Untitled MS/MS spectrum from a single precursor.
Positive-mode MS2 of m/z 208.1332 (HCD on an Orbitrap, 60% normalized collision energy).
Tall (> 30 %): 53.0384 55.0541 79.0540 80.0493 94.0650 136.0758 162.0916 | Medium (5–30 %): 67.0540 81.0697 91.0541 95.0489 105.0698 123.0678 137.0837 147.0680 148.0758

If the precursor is [M+H]+, then M = 208.1332 - 1.0073 = 207.1259 Da.
Exam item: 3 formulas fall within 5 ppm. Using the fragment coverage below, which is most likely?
C12H17NO2 0.0 ppm, 100%
C5H17N7S -3.3 ppm, 34%
C7H18ClN5 +4.1 ppm, 48%
Fragment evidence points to C12H17NO2; deviation 0.0 ppm, 5 rings plus double bonds.
MS2 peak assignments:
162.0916 C10H12NO+, loss of C2H6O
136.0758 C8H10NO+, loss of C4H8O
94.0650 C6H8N+, loss of C6H10O2
55.0541 C4H7+, loss of C8H11NO2
53.0384 C4H5+, loss of C8H13NO2
The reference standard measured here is Ciclopirox, C12H17NO2, Cc1cc(C2CCCCC2)n(O)c(=O)c1.
Chemical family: Pyridines and derivatives / Hydropyridines
